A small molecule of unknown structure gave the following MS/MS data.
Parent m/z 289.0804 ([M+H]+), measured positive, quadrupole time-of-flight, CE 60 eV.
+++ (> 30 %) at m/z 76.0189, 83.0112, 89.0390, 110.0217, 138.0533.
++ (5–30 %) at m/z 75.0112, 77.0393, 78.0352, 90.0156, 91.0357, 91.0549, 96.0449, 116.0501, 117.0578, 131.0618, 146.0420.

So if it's [M+H]+, the molecule itself is 289.0804 - 1.0073 = 288.0731 Da.
Elemental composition C12H11F3N2O3 (+3.3 ppm, RDBE 7), picked from 47 formulas within 10 ppm.
Sub-formulas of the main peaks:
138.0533 C5H7F3N+, loss of C7H5NO3
110.0217 C3H3F3N+, loss of C9H9NO3
96.0449 C5H6NO+, loss of C7H6F3NO2
90.0156 C3H2F2N+, loss of C9H10FNO3
83.0112 C2H2F3+, loss of C10H10N2O3
Putative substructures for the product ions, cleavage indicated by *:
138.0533 *N(CC=C)CC(F)(F)F
110.0217 *CN(*)CC(F)(F)F
96.0449 *CN(CC=C)C(*)=O
83.0112 *CC(F)(F)F
So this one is 4-[(prop-2-en-1-yl)(2,2,2-trifluoroethyl)carbamoyl]pyridine-2-carboxylic acid, C12H11F3N2O3, with SMILES N(CC=C)(CC(F)(F)F)C(=O)c1ccnc(C(=O)O)c1.
